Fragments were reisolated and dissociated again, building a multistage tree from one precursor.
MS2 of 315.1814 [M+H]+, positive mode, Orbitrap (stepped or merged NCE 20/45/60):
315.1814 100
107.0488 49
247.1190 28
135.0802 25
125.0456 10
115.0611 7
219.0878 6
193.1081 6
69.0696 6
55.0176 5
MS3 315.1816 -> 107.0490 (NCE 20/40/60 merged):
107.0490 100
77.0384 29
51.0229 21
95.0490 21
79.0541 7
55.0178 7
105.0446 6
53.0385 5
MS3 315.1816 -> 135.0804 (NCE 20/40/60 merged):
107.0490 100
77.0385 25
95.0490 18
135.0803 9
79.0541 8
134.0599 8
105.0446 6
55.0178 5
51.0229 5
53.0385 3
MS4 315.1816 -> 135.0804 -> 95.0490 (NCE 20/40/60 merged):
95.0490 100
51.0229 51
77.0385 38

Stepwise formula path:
C17H23N4O2+ -(C10H16N4O)-> C7H7O+
C17H23N4O2+ -(C8H12N4O)-> C9H11O+ -(C3H4)-> C6H7O+
1. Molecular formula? C17H22N4O2
2. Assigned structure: CCOc1ccc(Cc2n[nH]c(NC3CCCC3)nc2=O)cc1
